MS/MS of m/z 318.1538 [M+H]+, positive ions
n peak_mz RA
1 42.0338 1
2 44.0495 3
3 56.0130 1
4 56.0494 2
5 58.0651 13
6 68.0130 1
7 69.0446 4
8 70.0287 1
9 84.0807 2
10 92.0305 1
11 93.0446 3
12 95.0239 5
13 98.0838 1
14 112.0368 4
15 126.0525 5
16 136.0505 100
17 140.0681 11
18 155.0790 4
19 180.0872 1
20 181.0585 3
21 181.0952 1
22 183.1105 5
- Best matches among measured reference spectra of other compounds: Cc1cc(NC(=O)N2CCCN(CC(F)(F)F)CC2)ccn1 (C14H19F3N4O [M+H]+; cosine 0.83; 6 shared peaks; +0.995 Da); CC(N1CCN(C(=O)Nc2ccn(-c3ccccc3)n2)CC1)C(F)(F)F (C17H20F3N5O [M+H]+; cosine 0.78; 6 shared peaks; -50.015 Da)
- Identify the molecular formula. C13H18F3N5O
- Which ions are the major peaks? 183.1105 C7H14F3N2+, 155.0790 C5H10F3N2+, 140.0681 C5H9F3N+, 136.0505 C6H6N3O+, 126.0525 C4H7F3N+, 112.0368 C3H5F3N+, 69.0446 C3H5N2+, 58.0651 C3H8N+
- Identify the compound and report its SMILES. Cc1nccc(NC(=O)N2CCCN(CC(F)(F)F)CC2)n1
- Instrument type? Orbitrap ID-X
- Which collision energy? NCE 60%
